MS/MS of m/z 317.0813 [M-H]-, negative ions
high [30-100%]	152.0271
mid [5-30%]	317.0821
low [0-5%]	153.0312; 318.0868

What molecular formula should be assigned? C15H15ClN4O2
State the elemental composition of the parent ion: C15H14ClN4O2-
Note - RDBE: 10
Proposed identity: 2-(5-chloro-2,3-dihydro-1H-indol-1-yl)-N-(1,5-dimethyl-1H-pyrazol-3-yl)-2-oxoacetamide
Structure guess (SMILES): Cc1cc(NC(=O)C(=O)N2CCc3cc(Cl)ccc32)nn1C
MS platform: Bruker timsTOF Pro 2
Energy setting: 20 eV
Collision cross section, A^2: 182.6
